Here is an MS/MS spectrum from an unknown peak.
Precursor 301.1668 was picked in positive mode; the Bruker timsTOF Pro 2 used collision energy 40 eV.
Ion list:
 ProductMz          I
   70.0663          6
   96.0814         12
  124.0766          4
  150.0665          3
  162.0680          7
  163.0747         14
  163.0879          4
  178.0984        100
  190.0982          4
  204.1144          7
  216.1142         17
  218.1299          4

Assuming [M+H]+, subtracting the adduct gives 301.1668 - 1.0073 = 300.1595 Da for the neutral.
Of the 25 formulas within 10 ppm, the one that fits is C16H20N4O2 (+3.0 ppm, RDBE 9).
Here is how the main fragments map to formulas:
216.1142 C12H14N3O+, loss of C4H7NO
204.1144 C11H14N3O+, loss of C5H7NO
178.0984 C9H12N3O+, loss of C7H9NO
162.0680 C8H8N3O+, loss of C8H13NO
96.0814 C6H10N+, loss of C10H11N3O2
Which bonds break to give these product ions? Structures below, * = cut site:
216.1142 *CCC(*)n1nc(CC)c(CC)c(C#N)c1=O
204.1144 *CC(*)n1nc(CC)c(CC)c(C#N)c1=O
178.0984 *n1nc(CC)c(CC)c(C#N)c1=O
What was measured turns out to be N1(CC=C)CCC(n2nc(CC)c(CC)c(C#N)c2=O)C1=O, i.e. C16H20N4O2.
